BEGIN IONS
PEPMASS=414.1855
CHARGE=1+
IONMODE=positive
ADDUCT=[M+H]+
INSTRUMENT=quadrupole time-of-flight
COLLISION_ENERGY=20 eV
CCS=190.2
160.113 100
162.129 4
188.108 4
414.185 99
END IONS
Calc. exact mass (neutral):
413.1773
Precursor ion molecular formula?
C22H28N3O3S+
What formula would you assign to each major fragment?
188.108 C12H14NO+, 162.129 C11H16N+, 160.113 C11H14N+
What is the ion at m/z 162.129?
C11H16N+
Product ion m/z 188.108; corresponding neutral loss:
C10H14N2O2S
Top-ranked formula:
C22H27N3O3S
Rings/DBs:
11
Substructure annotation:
amide; aniline nitrogen; sulfonamide; benzene ring
Can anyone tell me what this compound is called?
4-[1-(1-methanesulfonyl-2,3,4,5-tetrahydro-1H-1,4-benzodiazepine-4-carbonyl)cyclopropyl]-N,N-dimethylaniline
Can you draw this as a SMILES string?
CN(C)c1ccc(C2(C(=O)N3CCN(S(C)(=O)=O)c4ccccc4C3)CC2)cc1
